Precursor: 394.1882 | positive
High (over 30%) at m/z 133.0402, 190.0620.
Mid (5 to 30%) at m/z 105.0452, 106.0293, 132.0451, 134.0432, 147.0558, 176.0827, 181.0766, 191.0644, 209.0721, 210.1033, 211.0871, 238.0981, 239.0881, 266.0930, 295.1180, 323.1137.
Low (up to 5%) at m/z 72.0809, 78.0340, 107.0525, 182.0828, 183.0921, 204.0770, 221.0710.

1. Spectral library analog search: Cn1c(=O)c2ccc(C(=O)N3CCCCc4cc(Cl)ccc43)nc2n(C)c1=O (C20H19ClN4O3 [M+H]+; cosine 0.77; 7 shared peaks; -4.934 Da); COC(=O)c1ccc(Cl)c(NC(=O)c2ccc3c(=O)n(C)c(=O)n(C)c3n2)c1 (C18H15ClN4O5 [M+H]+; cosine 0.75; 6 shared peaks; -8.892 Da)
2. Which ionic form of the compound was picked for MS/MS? [M+H]+
3. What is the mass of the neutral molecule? 393.1801
4. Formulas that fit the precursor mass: C14H29F2NO9 (-0.3 ppm), C20H31Cl2F2N (+1.9 ppm), C21H23N5O3 (+2.1 ppm), C11H21F6N9 (-3.8 ppm), C10H29Cl2N9O3 (+9.9 ppm); 82 CHNOPSFCl formulas within 10 ppm
5. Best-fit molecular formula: C21H23N5O3
6. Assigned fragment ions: 190.0620 C9H8N3O2+; 176.0827 C9H10N3O+; 132.0451 C8H6NO+
7. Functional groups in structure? amide, tertiary amine, benzene ring, pyridine, pyrrolidine, pyrimidine
8. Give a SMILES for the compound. Cn1c(=O)c2ccc(C(=O)Nc3ccccc3CN3CCCC3)nc2n(C)c1=O
9. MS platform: Bruker timsTOF Pro 2
10. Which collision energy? 60 eV
11. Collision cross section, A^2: 198.5
